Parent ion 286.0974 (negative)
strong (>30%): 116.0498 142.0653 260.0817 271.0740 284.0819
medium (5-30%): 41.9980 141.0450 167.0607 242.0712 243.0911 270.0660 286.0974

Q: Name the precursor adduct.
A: [M-H]-
Q: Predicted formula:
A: C18H13N3O
Q: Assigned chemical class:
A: Organoheterocyclic compounds / Indoles and derivatives
Q: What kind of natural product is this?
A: Alkaloids > Tryptophan alkaloids > Carboline alkaloids
Q: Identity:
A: Parvine
Q: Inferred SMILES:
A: n12c(cc3ccncc3c1=O)-c1[nH]c3ccccc3c1CC2
Q: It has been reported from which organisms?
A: Sarcocephalus latifolius, Sarcocephalus pobeguinii and others
Q: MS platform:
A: Orbitrap ID-X
Q: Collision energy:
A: NCE 75
